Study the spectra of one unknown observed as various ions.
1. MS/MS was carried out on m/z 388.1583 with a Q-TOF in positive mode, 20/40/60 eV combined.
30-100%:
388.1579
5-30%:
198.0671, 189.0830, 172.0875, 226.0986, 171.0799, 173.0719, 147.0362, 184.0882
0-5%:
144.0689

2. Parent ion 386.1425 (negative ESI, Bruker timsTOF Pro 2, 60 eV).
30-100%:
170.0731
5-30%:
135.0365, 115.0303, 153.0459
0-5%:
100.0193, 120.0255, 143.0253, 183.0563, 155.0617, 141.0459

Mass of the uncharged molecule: 387.1510 from 388.1583 as [M+H]+, 387.1498 from 386.1425 as [M-H]-.
formula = C22H18FN5O
fragments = from the [M-H]- precursor, 153.0459 C10H5N2-; 135.0365 C7H4FN2-; 120.0255 C7H3FN-; 115.0303 C7H3N2-; 100.0193 C7H2N-
smiles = C1CN(c2ccc(C#N)cc2F)CC1C(=O)Nc1ccc(-c2cncnc2)cc1
